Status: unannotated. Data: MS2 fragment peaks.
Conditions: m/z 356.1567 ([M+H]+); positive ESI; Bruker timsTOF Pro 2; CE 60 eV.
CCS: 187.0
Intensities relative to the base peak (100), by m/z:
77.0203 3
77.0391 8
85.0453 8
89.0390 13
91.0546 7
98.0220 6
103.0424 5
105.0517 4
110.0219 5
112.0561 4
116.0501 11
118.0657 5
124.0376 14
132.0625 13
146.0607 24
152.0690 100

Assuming [M+H]+, subtracting the adduct gives 356.1567 - 1.0073 = 355.1494 Da for the neutral.
57 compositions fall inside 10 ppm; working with C17H20F3N3O2 (-3.8 ppm; RDBE 8).
Main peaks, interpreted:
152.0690 C6H9F3N+, loss of C11H12N2O2
132.0625 C6H8F2N+, loss of C11H13FN2O2
124.0376 C4H5F3N+, loss of C13H16N2O2
116.0501 C5H7FNO+, loss of C12H14F2N2O
91.0546 C7H7+, loss of C10H14F3N3O2; benzyl/tropylium
89.0390 C7H5+, loss of C10H16F3N3O2
77.0391 C6H5+, loss of C11H16F3N3O2; phenyl
Confirmed: COc1cc(CNC2CCC(C(F)(F)F)N(C(C)=O)C2)ccc1C#N (C17H20F3N3O2).
